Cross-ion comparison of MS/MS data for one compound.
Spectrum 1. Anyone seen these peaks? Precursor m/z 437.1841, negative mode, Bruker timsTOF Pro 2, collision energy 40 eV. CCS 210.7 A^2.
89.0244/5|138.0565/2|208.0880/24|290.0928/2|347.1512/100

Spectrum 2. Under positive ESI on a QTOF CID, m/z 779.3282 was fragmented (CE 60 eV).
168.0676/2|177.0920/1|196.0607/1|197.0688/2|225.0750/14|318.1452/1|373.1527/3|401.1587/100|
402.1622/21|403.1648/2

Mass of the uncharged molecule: 378.1702 from 437.1841 as [M+CH3COO]-; 378.1695 from 779.3282 as [2M+Na]+.
State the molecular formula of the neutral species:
C21H22N4O3
What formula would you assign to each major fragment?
from the [2M+Na]+ precursor, 401.1587 C21H22N4NaO3+, 225.0750 C10H10N4NaO+
Please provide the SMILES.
CCOc1ccc2c(c1)C(NC(=O)c1cn(-c3cccc(C)c3)nn1)CCO2
Compound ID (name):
N-(6-ethoxy-3,4-dihydro-2H-1-benzopyran-4-yl)-1-(3-methylphenyl)-1H-1,2,3-triazole-4-carboxamide
